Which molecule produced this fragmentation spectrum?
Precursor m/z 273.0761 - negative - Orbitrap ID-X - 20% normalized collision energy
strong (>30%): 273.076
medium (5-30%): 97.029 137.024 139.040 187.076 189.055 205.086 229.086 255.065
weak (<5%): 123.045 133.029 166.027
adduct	[M-H]-
formula	C15H14O5
groups	phenol; alcohol; benzene ring
name	(+)-Afzelechin
smiles	Oc1ccc(C2Oc3cc(O)cc(O)c3CC2O)cc1
reported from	Prunus persica, Cassia fistula and others
